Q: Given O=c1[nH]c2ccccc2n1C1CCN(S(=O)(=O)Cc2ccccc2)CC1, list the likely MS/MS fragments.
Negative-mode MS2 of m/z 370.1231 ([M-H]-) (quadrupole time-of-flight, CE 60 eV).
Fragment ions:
    216.1145	0.11
    159.0572	0.19
    145.0770	0.04
    145.0404	0.04
    143.0609	0.02
    133.0407	1.00
    132.0332	0.51
    131.0614	0.08
    130.0526	0.02
    117.0455	0.08
    78.9739	0.07
Ion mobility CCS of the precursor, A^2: 185.1
